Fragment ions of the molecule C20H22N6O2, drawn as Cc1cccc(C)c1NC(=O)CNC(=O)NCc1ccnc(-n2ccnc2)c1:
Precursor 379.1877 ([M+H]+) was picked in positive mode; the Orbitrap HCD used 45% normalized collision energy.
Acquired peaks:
- faint: 158.071 [C9H8N3+], 205.097 [C11H13N2O2+]
- moderate: 175.098 [C9H11N4+]
- intense: 122.096 [C8H12N+], 201.077 [C10H9N4O+]
